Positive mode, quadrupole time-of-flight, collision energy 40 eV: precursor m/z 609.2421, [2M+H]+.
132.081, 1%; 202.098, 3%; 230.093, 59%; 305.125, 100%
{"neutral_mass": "304.1172", "formula": "C14H16N4O4", "fragments": "230.093 C12H12N3O2+", "smiles": "Cc1ccc(C)c(-n2cnc(=O)n2CC(=O)NCC(=O)O)c1", "name": "2-{2-[2-(2,5-dimethylphenyl)-5-oxo-2,5-dihydro-1H-1,2,4-triazol-1-yl]acetamido}acetic acid"}
